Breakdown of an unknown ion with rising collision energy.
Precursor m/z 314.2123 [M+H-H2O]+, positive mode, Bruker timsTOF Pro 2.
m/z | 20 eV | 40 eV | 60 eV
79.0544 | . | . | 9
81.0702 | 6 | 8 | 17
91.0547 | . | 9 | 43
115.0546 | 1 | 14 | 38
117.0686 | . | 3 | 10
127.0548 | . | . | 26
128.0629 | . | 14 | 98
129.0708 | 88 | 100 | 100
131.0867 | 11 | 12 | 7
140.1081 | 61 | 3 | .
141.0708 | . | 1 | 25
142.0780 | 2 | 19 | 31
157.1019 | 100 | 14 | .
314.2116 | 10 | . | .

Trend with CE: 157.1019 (C12H13+) dominant early, 129.0708 (C10H9+) dominant late.
- What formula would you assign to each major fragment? 157.1019 C12H13+; 142.0780 C11H10+; 141.0708 C11H9+; 140.1081 C8H14NO+; 131.0867 C10H11+; 129.0708 C10H9+; 128.0629 C10H8+; 127.0548 C10H7+
- Suggest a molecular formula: C20H29NO3
- Canonical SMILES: O=C(CC1(O)CCCCC1)NC(CC1CCOC1)c1ccccc1
